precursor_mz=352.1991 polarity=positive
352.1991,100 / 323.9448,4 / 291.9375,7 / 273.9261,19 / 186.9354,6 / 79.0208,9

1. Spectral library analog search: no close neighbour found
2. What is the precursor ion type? [M+Na]+
3. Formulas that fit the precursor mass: C16H31ClF3N (+0.5 ppm), C19H27N3O2 (-1.4 ppm), C10H29FN7O2P (-1.7 ppm), C14H30F3N3S (-4.2 ppm), C16H28FN3O3 (-4.8 ppm); 11 CHNOPSFCl formulas within 5 ppm
4. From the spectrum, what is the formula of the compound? C19H27N3O2
5. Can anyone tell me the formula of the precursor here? C19H27N3NaO2+
6. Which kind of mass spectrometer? Orbitrap ID-X
7. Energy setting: NCE 20/60 merged
